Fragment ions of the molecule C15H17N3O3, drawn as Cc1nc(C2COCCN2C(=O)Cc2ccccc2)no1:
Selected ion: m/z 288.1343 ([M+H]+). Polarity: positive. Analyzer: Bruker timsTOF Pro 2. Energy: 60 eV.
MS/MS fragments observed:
strong [30-100%]: 91.055, 86.060
medium [5-30%]: 65.039
CCS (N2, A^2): 165.3
